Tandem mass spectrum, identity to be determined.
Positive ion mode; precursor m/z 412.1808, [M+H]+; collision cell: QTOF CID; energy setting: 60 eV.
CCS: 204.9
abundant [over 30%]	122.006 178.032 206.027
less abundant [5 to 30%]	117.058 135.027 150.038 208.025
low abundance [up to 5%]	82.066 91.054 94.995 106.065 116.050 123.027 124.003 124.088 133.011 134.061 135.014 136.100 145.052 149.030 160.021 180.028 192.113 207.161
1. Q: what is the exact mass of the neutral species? 411.1729
2. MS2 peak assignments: 206.027 C10H8NO2S+; 178.032 C9H8NOS+; 122.006 C6H4NS+
3. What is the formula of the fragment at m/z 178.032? C9H8NOS+
4. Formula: C21H25N5O2S
5. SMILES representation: CC1Sc2ccc(C(=O)N3CCC(c4nnc5n4CCCC5)CC3)cc2NC1=O
